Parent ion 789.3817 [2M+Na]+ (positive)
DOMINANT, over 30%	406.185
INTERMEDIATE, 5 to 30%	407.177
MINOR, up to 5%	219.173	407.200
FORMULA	C20H25N5O3
SMILES	c1cccc2oc(NCC3CC(=O)N(CCOC)C3c3cnn(C)c3C)nc12
INSTRUMENT	Bruker timsTOF Pro 2
COLLISION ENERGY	40 eV
CCS	281.8
